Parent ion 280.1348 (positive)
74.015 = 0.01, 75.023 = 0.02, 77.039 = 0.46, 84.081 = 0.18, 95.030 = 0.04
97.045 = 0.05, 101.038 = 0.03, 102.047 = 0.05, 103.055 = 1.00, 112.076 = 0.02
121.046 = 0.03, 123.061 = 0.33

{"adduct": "[M+H]+", "neutral_mass": "279.1271", "formula": "C15H18FNO3", "diagnostic_ions": "84.081 = tetrahydropyridinium (piperidine type)", "smiles": "CC(C(=O)N1CCCC(C(=O)O)C1)c1cccc(F)c1", "instrument": "Bruker timsTOF Pro 2", "collision_energy": "60 eV", "ccs": "160.2"}
